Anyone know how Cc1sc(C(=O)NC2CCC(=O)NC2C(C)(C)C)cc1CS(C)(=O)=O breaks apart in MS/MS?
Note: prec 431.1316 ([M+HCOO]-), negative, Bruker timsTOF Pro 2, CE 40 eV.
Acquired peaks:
strong (>30%): 189.0047
medium (5-30%): 385.1259 78.9865
weak (<5%): 109.0122
Collision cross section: 201.6
